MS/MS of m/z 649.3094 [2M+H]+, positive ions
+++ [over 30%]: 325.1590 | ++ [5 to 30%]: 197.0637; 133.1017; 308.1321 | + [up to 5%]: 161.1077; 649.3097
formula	C16H24N2O3S
fragments	308.1321 C16H22NO3S+, 197.0637 C10H13O2S+, 133.1017 C10H13+
smiles	CC(C)(C)c1ccc(S(=O)(=O)NC2CCNC(=O)CC2)cc1
instrument	Bruker timsTOF Pro 2
collision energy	stepped 20/40/60 eV
ccs	252.9
